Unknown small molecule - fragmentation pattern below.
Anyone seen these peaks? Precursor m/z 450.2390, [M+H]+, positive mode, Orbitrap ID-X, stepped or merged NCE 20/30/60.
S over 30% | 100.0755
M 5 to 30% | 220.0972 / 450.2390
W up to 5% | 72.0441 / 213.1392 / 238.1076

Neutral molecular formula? C26H31N3O4. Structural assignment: CC(=O)NCCCOc1ccc(C(=O)N2CCC(N3C(=O)CCc4ccccc43)CC2)cc1.
